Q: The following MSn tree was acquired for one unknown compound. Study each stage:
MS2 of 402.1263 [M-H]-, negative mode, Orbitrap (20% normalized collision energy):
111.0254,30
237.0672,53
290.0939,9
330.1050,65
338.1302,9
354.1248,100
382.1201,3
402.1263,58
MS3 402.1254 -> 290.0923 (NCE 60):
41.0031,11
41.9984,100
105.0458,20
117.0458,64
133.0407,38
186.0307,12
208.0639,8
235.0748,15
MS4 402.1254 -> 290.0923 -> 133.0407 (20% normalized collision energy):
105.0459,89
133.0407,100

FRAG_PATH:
C23H17FN3O3- -(C6H5FO)-> C17H12N3O2-
FORMULA	C23H18FN3O3
SMILES	CC(Oc1ccccc1F)C(=O)Nc1ccc(-c2nc(-c3ccccc3)no2)cc1
NAME	2-(2-fluorophenoxy)-N-[4-(3-phenyl-1,2,4-oxadiazol-5-yl)phenyl]propanamide
